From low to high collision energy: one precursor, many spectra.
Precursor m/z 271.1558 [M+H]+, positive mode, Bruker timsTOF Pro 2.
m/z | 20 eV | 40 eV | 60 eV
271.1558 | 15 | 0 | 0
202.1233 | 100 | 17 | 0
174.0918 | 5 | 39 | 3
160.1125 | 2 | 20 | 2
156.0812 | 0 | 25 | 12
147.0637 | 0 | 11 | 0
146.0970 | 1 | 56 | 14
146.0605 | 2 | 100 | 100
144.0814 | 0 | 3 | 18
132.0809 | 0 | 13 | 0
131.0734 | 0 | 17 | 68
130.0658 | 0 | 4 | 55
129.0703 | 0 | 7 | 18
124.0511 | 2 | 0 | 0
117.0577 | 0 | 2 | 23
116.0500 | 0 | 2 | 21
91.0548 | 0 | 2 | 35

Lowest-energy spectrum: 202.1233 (C13H16NO+) on top. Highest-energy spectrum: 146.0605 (C9H8NO+) on top.
{"fragments": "202.1233 C13H16NO+; 174.0918 C11H12NO+; 160.1125 C11H14N+; 156.0812 C11H10N+; 146.0970 C10H12N+; 146.0605 C9H8NO+; 144.0814 C10H10N+; 132.0809 C9H10N+", "formula": "C15H18N4O", "smiles": "Cc1ccc2c(c1)CCCN2C(=O)CCn1cncn1"}
